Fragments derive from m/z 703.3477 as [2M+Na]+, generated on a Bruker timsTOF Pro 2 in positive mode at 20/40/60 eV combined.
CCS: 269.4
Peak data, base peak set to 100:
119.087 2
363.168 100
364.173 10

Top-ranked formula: C20H24N2O3
What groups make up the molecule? amide; methoxy; benzene ring; pyridine; pyrrolidine
Annotated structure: COCC1CC(OC)CN1C(=O)c1ccc(-c2ccccc2)nc1C
